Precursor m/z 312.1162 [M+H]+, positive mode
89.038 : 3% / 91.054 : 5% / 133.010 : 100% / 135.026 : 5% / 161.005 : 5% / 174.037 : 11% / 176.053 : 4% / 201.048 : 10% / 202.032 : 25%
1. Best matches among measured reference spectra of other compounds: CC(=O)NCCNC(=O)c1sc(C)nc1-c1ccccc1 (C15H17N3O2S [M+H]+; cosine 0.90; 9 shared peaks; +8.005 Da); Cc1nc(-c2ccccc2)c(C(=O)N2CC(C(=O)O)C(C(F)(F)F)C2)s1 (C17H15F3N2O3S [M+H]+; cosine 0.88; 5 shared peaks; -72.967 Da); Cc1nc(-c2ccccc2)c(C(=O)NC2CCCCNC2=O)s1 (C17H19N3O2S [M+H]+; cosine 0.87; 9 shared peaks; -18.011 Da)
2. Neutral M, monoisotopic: 311.1092
3. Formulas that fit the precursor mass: C17H17N3OS (-1.0 ppm), C10H14FN9S (+4.0 ppm), C18H18NO2P (+4.5 ppm); 19 CHNOPSFCl formulas within 5 ppm
4. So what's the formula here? C17H17N3OS
5. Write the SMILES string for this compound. c1(C)nc(-c2ccccc2)c(C(=O)NCCn2cccc2)s1
6. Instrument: Orbitrap ID-X
7. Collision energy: NCE 60%
